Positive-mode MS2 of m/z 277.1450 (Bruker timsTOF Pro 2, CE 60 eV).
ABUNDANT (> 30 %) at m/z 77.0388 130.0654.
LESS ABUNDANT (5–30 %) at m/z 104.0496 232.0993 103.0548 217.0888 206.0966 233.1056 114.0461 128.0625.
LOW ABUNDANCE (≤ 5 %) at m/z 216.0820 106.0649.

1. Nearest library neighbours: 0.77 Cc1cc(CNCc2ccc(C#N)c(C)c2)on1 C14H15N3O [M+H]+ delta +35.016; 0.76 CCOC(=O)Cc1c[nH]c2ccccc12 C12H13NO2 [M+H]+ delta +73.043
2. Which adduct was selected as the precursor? [M+H-H2O]+
3. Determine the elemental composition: C17H18N4O
4. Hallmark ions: 77.0388 = phenyl
5. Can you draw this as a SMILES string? CC(Nc1cccc(CO)c1)c1cn(-c2ccccc2)nn1
